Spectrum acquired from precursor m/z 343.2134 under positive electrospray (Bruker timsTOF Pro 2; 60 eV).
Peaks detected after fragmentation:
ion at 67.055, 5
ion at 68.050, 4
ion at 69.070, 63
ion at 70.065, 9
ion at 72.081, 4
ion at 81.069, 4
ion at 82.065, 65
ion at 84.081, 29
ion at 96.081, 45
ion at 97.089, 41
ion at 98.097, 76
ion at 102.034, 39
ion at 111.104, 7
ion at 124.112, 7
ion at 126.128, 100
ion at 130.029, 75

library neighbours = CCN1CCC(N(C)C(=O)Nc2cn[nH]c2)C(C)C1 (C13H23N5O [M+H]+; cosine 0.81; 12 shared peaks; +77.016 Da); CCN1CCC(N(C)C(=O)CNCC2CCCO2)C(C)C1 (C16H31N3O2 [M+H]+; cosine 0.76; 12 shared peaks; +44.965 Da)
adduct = [M+H]+
neutral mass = 342.2056
formula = C19H26N4O2
rdbe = 9
smiles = O=C(CNC(=O)c1ccc(C#N)cc1)N(C)C1CCN(CC)CC1C
